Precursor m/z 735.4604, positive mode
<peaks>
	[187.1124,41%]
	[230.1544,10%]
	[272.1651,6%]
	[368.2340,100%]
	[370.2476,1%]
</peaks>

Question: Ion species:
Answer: [2M+H]+
Question: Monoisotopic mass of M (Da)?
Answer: 367.2260
Question: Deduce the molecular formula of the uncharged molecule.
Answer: C22H29N3O2
Question: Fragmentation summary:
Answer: 368.2340 C22H30N3O2+, 272.1651 C17H22NO2+, 230.1544 C15H20NO+, 187.1124 C13H15O+
Question: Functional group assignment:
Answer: amide, benzene ring, morpholine, pyrazole
Question: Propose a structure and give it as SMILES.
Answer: Cc1n[nH]c(C)c1C1COCCN1C(=O)c1ccc(C2CCCCC2)cc1
Question: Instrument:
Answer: Bruker timsTOF Pro 2
Question: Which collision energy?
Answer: stepped 20/40/60 eV
Question: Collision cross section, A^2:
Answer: 285.2
